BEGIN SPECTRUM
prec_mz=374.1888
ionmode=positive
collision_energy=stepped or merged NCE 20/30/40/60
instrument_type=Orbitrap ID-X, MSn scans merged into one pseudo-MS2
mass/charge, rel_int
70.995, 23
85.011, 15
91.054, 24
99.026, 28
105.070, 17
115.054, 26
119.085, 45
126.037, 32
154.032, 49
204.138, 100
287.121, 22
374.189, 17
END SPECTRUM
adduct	[M+H]+
formula	C20H27N3O2S
smiles	N(C(=O)Cc1nc(CC)cs1)C(CN1CCOCC1)c1ccc(C)cc1
